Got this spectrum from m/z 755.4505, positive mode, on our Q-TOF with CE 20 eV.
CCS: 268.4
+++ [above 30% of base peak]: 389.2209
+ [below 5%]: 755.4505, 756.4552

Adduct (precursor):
[2M+Na]+
What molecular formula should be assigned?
C23H30N2O2
Assign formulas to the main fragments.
389.2209 C23H30N2NaO2+
